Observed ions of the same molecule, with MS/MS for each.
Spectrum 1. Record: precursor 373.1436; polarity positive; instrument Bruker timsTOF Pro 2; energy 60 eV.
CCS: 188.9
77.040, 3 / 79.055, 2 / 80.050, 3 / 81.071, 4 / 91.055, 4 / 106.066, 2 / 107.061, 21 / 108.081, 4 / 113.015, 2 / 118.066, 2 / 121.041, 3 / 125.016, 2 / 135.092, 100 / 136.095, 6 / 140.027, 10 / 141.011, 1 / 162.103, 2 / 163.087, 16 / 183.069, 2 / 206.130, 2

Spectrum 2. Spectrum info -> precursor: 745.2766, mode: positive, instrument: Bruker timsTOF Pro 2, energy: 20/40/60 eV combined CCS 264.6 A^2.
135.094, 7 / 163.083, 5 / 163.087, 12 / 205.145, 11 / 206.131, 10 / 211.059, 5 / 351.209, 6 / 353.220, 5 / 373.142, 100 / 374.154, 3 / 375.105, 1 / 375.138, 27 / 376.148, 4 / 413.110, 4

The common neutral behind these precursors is 372.1363 from 373.1436 as [M+H]+; 372.1347 from 745.2766 as [2M+H]+.
Q: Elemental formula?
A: C19H21ClN4O2
Q: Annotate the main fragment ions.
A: from the [2M+H]+ precursor, 373.142 C19H22ClN4O2+; 205.145 C11H17N4+; 163.087 C9H11N2O+
Q: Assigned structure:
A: O=C1NCCN(C(=O)Cc2n[nH]c3c2CCCC3)C1c1ccccc1Cl
